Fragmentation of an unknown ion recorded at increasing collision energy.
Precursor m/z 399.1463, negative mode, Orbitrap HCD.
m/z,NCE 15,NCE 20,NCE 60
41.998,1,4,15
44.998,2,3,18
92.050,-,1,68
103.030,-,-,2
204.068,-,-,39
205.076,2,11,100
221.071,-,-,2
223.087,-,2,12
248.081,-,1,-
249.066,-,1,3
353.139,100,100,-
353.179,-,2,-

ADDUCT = [M+HCOO]-
FORMULA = C22H18N4O
SMILES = O=C(NCCc1ccncc1)c1cc(-c2ccccn2)nc2ccccc12
NAME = 2-(pyridin-2-yl)-N-[2-(pyridin-4-yl)ethyl]quinoline-4-carboxamide
